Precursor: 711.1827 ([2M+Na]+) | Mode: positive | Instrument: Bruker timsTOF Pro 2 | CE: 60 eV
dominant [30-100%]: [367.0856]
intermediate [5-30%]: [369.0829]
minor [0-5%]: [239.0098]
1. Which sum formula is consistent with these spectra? C15H21ClN2O3S
2. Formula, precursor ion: C30H42Cl2N4NaO6S2+
